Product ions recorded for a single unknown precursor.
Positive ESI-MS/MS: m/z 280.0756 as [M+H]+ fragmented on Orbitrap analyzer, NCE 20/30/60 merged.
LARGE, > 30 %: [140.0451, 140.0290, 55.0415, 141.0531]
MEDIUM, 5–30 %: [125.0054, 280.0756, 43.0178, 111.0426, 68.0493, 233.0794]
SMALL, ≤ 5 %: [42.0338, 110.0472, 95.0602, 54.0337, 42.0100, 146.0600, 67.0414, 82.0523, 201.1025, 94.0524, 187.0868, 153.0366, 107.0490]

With [M+H]+ as the ion type, we get M = 280.0756 - 1.0073 = 279.0683.
Mass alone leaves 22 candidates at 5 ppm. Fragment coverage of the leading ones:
C12H13N3O3S +2.0 ppm, 100%
C9H14FN3O4S -2.1 ppm, 99%
C7H8F3N7O2 -3.0 ppm, 73%
C10H18NO4PS -3.9 ppm, 49%
C8H12F2N5O2P -4.8 ppm, 74%
We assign C12H13N3O3S, which fits the MS/MS peaks best (+2.0 ppm; RDBE = 8).
Taking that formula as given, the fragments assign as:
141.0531 C5H7N3O2+, loss of C7H7OS
140.0451 C5H6N3O2+, loss of C7H8OS
140.0290 C7H8OS+, loss of C5H6N3O2
125.0054 C6H5OS+, loss of C6H9N3O2
111.0426 C4H5N3O+, loss of C8H9O2S
Fragment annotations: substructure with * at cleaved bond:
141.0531 *Cc1ncc([N+](=O)[O-])n1C
140.0451 *Cc1ncc([N+](=O)[O-])n1C
140.0290 *Oc1ccc(SC)cc1
125.0054 *Oc1ccc(S*)cc1
This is Fexinidazole (C12H13N3O3S): CSc1ccc(OCc2ncc([N+](=O)[O-])n2C)cc1
Name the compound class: Azoles / Imidazoles
